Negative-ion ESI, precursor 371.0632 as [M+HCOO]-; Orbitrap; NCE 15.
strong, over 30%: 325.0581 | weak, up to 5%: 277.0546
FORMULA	C15H16ClFN2OS
SMILES	CSCCC(C(=O)Nc1ccc(F)c(Cl)c1)n1cccc1
